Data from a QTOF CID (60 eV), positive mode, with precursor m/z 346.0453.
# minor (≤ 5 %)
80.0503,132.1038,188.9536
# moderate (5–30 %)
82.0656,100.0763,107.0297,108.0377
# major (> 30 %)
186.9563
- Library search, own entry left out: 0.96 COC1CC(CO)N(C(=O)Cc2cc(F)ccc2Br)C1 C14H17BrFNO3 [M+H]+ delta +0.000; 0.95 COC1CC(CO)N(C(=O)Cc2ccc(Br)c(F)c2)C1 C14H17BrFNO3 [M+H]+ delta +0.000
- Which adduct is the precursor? [M+H]+
- Exact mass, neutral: 345.0376
- Candidate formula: C14H17BrFNO3
- Enter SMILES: COC1CC(CO)N(C(=O)Cc2ccc(F)c(Br)c2)C1
- Name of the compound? 2-(3-bromo-4-fluorophenyl)-1-[(2S,4R)-2-(hydroxymethyl)-4-methoxypyrrolidin-1-yl]ethan-1-one
